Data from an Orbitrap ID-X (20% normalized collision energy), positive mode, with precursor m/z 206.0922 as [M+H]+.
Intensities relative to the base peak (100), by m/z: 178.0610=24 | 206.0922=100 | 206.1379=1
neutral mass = 205.0851
formula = C10H11N3O2
fragments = 178.0610 C8H8N3O2+
groups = carboxylic acid, pyridine, pyrazole
name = 1-ethyl-6-methyl-1H-pyrazolo[3,4-b]pyridine-4-carboxylic acid
smiles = c1nn(CC)c2nc(C)cc(C(=O)O)c12
